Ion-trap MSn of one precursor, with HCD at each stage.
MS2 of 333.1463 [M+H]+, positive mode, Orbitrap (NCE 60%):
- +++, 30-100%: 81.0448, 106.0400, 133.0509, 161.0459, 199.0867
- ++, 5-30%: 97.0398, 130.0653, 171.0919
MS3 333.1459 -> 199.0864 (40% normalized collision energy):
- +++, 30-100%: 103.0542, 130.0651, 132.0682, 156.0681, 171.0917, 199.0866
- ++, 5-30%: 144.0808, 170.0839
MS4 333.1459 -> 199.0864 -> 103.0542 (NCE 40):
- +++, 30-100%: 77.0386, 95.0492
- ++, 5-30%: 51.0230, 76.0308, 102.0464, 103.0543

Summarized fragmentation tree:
C18H17N6O+ -(C6H6N4)-> C12H11N2O+
formula	C18H16N6O
smiles	Cc1cc(C)n(-c2ccc(C(=O)Nc3cn4cccnc4n3)cc2)n1
